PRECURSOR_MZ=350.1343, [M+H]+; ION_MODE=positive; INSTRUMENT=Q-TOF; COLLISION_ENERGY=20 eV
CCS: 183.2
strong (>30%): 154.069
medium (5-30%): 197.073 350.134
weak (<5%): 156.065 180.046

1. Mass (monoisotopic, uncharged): 349.1260
2. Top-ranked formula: C17H20FN3O2S
3. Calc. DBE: 9
4. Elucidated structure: CC(=O)Nc1ccc(F)c(C(=O)NC(C)c2csc(C(C)C)n2)c1
